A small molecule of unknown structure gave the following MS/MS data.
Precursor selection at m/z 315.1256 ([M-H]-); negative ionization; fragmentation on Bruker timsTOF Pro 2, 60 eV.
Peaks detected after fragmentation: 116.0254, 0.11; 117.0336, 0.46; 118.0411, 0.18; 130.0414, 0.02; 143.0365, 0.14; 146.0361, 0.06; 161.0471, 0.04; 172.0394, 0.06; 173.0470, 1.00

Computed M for [M-H]-: 315.1256 + 1.0073 = 316.1329
Mass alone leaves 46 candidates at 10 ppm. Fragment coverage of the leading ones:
C11H18ClFN8 +0.6 ppm, 88%
C19H16N4O +1.5 ppm, 100%
C12H22F2O7 -1.5 ppm, 58%
C16H17FN4O2 -2.1 ppm, 100%
C9H14F2N10O +2.7 ppm, 100%
Coverage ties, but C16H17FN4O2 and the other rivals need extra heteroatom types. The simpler C19H16N4O is right (+1.5 ppm; RDBE 14).
With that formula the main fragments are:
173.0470 C8H5N4O-, loss of C11H10
146.0361 C7H4N3O-, loss of C12H11N
143.0365 C7H3N4-, loss of C12H12O
118.0411 C6H4N3-, loss of C13H11NO
116.0254 C6H2N3-, loss of C13H13NO
Explained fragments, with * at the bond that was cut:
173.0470 *CNC(=O)c1cnc2[nH]cnc2c1
146.0361 *C(=O)c1cnc2[nH]cnc2c1
118.0411 *c1cnc2[nH]cnc2c1
116.0254 *c1cnc2[nH]cnc2c1
The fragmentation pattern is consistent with O=C(NCCc1cccc2ccccc12)c1cnc2[nH]cnc2c1, formula C19H16N4O.
